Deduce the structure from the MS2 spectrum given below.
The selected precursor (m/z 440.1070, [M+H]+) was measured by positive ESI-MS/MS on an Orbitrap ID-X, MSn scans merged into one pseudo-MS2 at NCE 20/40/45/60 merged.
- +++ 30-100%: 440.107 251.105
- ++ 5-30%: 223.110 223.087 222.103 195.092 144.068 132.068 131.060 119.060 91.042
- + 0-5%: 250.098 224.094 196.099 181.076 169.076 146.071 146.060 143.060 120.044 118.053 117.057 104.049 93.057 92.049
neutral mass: 439.1002
precursor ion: C22H19FN3O4S+
fragments: 222.103 C14H12N3+, 195.092 C13H11N2+, 131.060 C8H7N2+
formula: C22H18FN3O4S
rdbe: 15
groups: methoxy, aniline nitrogen, sulfonamide, benzene ring, pyrimidine, aryl fluoride
smiles: COc1ccc(S(=O)(=O)Nc2ccc(-n3c(C)nc4ccccc4c3=O)cc2)cc1F
